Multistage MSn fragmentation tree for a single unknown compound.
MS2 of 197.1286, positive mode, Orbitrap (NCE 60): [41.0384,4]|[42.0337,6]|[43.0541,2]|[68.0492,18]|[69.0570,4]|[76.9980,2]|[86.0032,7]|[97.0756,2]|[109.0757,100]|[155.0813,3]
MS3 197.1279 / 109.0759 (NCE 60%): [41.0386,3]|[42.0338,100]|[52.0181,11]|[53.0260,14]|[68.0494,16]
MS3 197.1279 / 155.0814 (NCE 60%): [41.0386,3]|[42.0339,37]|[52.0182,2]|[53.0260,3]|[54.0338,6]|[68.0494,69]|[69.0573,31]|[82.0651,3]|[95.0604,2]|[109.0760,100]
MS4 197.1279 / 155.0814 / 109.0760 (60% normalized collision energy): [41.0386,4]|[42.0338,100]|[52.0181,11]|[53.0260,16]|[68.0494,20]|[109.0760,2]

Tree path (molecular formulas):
C10H17N2O2+, minus C4H8O2 gives C6H9N2+
C10H17N2O2+, minus C3H6 gives C7H11N2O2+, minus CH2O2 gives C6H9N2+
Adduct	[M+H]+
Formula	C10H16N2O2
Smiles	Cc1nn(C(C)C)c(C)c1CC(=O)O
